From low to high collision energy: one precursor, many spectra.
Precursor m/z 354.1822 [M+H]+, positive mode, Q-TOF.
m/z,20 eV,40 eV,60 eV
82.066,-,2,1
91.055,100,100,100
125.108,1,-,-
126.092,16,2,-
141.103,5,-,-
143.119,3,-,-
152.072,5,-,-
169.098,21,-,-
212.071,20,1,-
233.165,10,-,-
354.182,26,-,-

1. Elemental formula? C20H23N3O3
2. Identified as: 2-{1-[6-(benzyloxy)pyridine-3-carbonyl]piperidin-4-yl}acetamide
3. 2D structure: NC(=O)CC1CCN(C(=O)c2ccc(OCc3ccccc3)nc2)CC1
